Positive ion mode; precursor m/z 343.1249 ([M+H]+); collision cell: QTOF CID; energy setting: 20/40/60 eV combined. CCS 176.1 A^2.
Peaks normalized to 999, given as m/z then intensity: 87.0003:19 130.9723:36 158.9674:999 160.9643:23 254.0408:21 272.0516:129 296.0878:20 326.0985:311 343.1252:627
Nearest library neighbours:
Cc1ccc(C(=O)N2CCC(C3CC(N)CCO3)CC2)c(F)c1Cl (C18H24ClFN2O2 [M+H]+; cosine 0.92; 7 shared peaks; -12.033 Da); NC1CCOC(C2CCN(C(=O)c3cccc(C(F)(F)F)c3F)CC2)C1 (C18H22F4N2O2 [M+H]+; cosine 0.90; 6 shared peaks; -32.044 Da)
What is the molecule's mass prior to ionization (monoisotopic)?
342.1169
Formula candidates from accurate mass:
C16H23ClN2O2S (+2.2 ppm), C20H20FO2P (-2.5 ppm), C17H15F5N2 (+6.1 ppm); 78 CHNOPSFCl formulas within 10 ppm
What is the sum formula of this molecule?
C16H23ClN2O2S
Formula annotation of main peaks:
326.0985 C16H21ClNO2S+; 272.0516 C12H15ClNO2S+; 158.9674 C6H4ClOS+
SMILES:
Cc1csc(C(=O)N2CCC(C3CC(N)CCO3)CC2)c1Cl
